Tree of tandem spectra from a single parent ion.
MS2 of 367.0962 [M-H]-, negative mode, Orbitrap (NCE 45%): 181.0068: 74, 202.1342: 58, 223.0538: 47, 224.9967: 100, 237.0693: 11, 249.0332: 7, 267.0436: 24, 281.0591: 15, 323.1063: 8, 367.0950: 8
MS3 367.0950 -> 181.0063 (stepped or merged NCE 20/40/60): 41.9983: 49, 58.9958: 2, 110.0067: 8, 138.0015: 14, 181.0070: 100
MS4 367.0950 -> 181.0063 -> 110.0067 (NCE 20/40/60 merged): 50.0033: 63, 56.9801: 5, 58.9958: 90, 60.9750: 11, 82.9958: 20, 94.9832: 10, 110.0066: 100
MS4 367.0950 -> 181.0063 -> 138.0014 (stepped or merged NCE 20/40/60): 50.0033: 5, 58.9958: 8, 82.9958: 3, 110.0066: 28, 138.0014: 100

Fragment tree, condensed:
C16H19N2O6S- -(C9H14O4)-> C7H5N2O2S- -(CHNO)-> C6H4NOS-
Formula	C16H20N2O6S
Smiles	Cc1c(C(=O)O)sc2[nH]c(=O)n(C(C)(C)C(=O)OC(C)(C)C)c(=O)c12
